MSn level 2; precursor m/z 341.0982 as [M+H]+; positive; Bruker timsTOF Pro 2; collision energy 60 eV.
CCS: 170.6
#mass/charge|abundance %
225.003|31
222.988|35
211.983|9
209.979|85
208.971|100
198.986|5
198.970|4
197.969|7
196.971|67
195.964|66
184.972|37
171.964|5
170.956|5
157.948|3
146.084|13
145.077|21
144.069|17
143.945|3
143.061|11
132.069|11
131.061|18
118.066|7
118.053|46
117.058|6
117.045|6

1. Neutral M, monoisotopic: 340.0899
2. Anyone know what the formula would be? C14H21BrN4O
3. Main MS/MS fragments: 225.003 C9H10BrN2+, 222.988 C9H8BrN2+, 209.979 C8H7BrN2+, 208.971 C8H6BrN2+, 196.971 C7H6BrN2+, 195.964 C7H5BrN2+, 184.972 C6H6BrN2+, 118.053 C7H6N2+
4. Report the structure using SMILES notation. c1nc(C2CCCN(C(=O)N(C)C(C)C)C2)ncc1Br
5. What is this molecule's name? 3-(5-bromopyrimidin-2-yl)-N-methyl-N-(propan-2-yl)piperidine-1-carboxamide
